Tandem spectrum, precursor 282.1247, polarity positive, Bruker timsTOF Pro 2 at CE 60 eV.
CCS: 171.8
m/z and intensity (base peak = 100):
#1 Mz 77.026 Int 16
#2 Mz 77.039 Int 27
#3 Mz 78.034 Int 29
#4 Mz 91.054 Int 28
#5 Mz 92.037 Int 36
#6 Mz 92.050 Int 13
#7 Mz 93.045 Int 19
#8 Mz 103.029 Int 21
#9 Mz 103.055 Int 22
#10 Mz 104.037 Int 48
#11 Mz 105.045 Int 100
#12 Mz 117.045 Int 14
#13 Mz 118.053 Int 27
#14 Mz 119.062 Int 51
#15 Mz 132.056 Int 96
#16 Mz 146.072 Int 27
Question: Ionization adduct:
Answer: [M+H]+
Question: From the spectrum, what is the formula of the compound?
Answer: C16H15N3O2
Question: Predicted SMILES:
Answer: N#Cc1ccc(N2CCOC(c3cccc(O)c3)C2)cn1
